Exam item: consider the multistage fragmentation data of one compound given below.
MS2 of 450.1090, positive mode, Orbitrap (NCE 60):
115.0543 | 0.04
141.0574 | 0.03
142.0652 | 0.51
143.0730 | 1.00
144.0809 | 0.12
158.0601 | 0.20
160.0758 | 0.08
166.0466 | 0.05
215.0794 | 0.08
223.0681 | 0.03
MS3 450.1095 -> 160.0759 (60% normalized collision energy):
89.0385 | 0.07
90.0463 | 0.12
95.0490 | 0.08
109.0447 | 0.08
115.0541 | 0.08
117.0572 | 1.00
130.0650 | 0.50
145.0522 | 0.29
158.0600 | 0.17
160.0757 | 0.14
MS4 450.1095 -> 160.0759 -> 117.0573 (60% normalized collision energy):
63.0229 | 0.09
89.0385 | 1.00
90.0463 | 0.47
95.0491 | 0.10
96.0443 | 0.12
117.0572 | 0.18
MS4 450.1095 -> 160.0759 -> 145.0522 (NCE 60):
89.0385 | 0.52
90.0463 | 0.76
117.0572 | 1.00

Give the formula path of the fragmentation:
C21H19F3N3O3S+ -(C11H9F3N2O2S)-> C10H10NO+ -(C2H3O)-> C8H7N+
C21H19F3N3O3S+ -(C11H9F3N2O2S)-> C10H10NO+ -(CH3)-> C9H7NO+
Ion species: [M+H]+. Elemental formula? C21H18F3N3O3S. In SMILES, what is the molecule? Cc1ccc2ncccc2c1S(=O)(=O)N1CCNC(=O)C1c1ccc(C(F)(F)F)cc1.
